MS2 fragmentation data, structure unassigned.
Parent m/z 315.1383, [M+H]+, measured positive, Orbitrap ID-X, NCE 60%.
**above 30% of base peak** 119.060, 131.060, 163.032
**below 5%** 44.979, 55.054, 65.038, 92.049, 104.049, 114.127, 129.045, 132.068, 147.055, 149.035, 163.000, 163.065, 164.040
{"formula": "C15H18N6S", "smiles": "c1ccc2[nH]c(CSc3nnnn3C3CCCCC3)nc2c1"}
